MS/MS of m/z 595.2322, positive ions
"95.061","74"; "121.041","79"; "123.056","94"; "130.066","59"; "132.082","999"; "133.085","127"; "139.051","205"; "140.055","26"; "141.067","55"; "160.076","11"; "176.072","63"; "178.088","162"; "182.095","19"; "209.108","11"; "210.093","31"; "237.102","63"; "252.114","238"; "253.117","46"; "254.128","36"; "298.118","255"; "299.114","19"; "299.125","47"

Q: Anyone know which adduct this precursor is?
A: [2M+H]+
Q: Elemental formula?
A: C16H15N3O3
Q: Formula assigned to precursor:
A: C32H31N6O6+
Q: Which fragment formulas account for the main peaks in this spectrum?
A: 298.118 C16H16N3O3+; 252.114 C15H14N3O+; 178.088 C10H12NO2+; 176.072 C10H10NO2+; 132.082 C9H10N+; 123.056 C6H7N2O+; 121.041 C6H5N2O+; 95.061 C5H7N2+
Q: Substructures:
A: carboxylic acid; amide; benzene ring; pyrimidine
Q: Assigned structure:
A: O=C(O)C1c2ccccc2CCN1C(=O)Cc1cncnc1
Q: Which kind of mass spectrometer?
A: Bruker timsTOF Pro 2
Q: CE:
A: 60 eV
Q: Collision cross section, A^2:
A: 233.1
